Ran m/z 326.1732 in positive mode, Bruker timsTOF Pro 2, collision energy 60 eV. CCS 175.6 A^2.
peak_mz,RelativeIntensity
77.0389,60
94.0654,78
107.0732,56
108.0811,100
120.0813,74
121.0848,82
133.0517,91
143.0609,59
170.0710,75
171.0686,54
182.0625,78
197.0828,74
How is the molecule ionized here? [M+H]+. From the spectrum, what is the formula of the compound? C16H19N7O. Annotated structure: Cc1noc(C23CCN(C)CC2CN(c2ncncc2C#N)C3)n1.
